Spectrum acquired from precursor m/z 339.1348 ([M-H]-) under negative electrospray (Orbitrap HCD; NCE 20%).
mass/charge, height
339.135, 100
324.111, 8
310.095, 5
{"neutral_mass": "340.1423", "formula": "C19H20N2O4", "fragments": "324.111 C18H16N2O4-, 310.095 C17H14N2O4-", "smiles": "CCOc1ccc(-c2[nH]ncc2-c2ccc(OC)c(OC)c2)c(O)c1"}
